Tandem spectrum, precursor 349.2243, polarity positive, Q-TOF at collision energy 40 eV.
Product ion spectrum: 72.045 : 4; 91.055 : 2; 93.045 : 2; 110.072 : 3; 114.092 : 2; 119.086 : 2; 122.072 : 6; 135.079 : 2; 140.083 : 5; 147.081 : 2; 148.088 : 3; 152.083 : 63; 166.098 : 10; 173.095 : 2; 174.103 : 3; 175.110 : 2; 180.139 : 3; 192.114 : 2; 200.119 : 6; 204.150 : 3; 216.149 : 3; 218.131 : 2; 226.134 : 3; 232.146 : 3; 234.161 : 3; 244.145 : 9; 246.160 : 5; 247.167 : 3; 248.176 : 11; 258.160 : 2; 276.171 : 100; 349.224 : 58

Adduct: [M+H]+
Product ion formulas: 276.171 C15H22N3O2+, 248.176 C14H22N3O+, 244.145 C14H18N3O+, 166.098 C8H12N3O+, 152.083 C7H10N3O+
Neutral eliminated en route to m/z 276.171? C3H7NO
Give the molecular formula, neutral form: C18H28N4O3
Number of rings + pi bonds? 7
Structural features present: amide, methoxy, piperidine, pyrimidine
Give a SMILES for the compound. N(C)(C)C(=O)C1CCC(C2CCN(c3cc(COC)ncn3)CC2)O1
Name: (2R,5S)-5-{1-[6-(methoxymethyl)pyrimidin-4-yl]piperidin-4-yl}-N,N-dimethyloxolane-2-carboxamide
